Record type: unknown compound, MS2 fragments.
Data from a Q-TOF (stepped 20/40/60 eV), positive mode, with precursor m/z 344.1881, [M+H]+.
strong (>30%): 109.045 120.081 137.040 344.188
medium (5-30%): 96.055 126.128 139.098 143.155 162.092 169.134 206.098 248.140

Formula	C18H22FN5O
Smiles	Cc1ccc(F)cc1C(=O)N1CCC(N(C)Cc2nccc(N)n2)C1
Name	2-({[1-(5-fluoro-2-methylbenzoyl)pyrrolidin-3-yl](methyl)amino}methyl)pyrimidin-4-amine
